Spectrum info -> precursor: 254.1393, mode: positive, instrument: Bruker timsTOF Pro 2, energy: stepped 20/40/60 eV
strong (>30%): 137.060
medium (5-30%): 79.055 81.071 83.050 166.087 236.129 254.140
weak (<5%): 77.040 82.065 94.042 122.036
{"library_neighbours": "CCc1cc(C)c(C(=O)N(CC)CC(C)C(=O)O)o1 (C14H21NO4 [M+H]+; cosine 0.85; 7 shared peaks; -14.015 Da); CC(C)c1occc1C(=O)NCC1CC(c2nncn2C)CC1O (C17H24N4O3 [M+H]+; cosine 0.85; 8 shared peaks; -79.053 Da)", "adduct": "[M+H]+", "neutral_mass": "253.1314", "candidate_formulas": "C10H20FNO5 (-2.1 ppm), C13H19NO4 (+2.4 ppm), C11H21F2NOS (+3.3 ppm), C11H24FNS2 (-5.5 ppm); 9 CHNOPSFCl formulas within 10 ppm", "formula": "C13H19NO4", "neutral_losses": "H2O (water) to 236.129", "smiles": "CCc1oc(C(=O)NCC2(O)CCOC2)cc1C"}
